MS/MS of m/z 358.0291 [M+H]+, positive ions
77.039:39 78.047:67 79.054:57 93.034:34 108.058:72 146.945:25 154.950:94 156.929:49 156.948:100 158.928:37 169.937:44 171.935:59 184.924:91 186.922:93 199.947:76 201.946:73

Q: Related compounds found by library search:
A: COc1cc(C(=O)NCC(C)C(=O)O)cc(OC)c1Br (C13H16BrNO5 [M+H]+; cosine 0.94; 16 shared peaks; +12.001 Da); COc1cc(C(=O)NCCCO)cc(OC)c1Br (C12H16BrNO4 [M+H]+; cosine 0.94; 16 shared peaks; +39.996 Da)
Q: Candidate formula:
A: C14H16BrNO5
Q: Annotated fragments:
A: 199.947 C7H5BrO2+, 169.937 C6H3BrO+, 154.950 C6H4Br+, 108.058 C7H8O+, 77.039 C6H5+
Q: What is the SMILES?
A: COc1cc(C(=O)N2CCCC2C(=O)O)cc(OC)c1Br
Q: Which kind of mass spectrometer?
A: Bruker timsTOF Pro 2
Q: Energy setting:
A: 60 eV
Q: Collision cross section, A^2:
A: 172.8
